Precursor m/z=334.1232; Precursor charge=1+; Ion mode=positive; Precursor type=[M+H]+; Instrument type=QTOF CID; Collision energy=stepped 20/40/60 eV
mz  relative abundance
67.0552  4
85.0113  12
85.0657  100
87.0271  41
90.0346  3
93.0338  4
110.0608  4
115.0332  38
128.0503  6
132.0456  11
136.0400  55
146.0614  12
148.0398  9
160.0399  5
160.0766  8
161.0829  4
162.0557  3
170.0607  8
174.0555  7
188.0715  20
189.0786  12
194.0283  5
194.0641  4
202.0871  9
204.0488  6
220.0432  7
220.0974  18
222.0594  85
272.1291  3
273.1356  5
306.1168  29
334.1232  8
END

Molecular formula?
C16H19N3O3S
Main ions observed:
220.0974 C12H14NO3+; 189.0786 C11H11NO2+; 188.0715 C11H10NO2+; 146.0614 C9H8NO+; 136.0400 C7H6NO2+; 132.0456 C8H6NO+; 115.0332 C4H7N2S+; 85.0657 C5H9O+
Which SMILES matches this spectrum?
CCc1nnsc1C(=O)Nc1cccc(OCC2CCCO2)c1
